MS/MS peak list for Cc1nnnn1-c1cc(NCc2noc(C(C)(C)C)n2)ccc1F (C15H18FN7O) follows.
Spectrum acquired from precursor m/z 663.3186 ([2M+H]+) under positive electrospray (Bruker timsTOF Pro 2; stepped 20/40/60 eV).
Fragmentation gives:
| m/z | rel. int. | ion |
|---|---|---|
| 158.072 | 3 |  |
| 173.083 | 12 |  |
| 200.093 | 13 |  |
| 332.163 | 100 | C15H19FN7O+ |
CCS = 279.5
